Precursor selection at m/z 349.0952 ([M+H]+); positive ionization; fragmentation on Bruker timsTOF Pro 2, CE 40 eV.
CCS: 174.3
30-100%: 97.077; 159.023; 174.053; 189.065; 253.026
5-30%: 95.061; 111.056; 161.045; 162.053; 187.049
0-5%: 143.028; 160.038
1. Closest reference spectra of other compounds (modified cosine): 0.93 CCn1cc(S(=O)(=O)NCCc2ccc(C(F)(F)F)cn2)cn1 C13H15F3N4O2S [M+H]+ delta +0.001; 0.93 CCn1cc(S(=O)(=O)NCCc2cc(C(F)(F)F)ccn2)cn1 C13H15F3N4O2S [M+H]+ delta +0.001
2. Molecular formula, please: C13H15F3N4O2S
3. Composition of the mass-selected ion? C13H16F3N4O2S+
4. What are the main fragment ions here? 253.026 C8H8F3N2O2S+, 189.065 C8H8F3N2+, 174.053 C8H7F3N+, 162.053 C7H7F3N+, 97.077 C5H9N2+
5. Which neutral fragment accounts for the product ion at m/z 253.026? C5H8N2
6. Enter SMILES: Cc1c(S(=O)(=O)NCCc2ccc(C(F)(F)F)cn2)cnn1C
